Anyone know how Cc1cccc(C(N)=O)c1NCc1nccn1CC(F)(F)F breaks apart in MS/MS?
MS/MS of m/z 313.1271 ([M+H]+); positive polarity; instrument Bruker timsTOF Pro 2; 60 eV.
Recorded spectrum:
-----
91.056 (25)
113.052 (6)
118.066 (10)
119.050 (5) C8H7O+
131.042 (8)
146.061 (17) C9H8NO+
151.049 (21) C5H6F3N2+
163.049 (100) C6H6F3N2+
-----
Collision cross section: 162.7
